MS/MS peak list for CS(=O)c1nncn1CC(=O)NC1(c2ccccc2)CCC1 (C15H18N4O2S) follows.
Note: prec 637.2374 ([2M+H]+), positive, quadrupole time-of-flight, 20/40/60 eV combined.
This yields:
131.0859; 42 "C10H11+" | 171.0339; 39 "C5H7N4OS+" | 189.0440; 100 "C5H9N4O2S+"
Ion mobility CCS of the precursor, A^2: 233.2
